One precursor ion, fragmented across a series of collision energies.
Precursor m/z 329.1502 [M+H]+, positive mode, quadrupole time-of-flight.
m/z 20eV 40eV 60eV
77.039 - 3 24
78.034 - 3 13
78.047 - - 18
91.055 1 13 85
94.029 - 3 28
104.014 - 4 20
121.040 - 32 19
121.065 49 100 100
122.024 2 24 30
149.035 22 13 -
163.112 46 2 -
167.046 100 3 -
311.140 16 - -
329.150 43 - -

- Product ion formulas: 311.140 C18H19N2O3+; 167.046 C7H7N2O3+; 163.112 C11H15O+; 149.035 C7H5N2O2+; 122.024 C6H4NO2+; 121.040 C6H5N2O+; 104.014 C6H2NO+; 94.029 C5H4NO+
- What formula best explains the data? C18H20N2O4
- Putative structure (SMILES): COc1cccc(C(C)(C)CNC(=O)c2cccc(C(=O)O)n2)c1
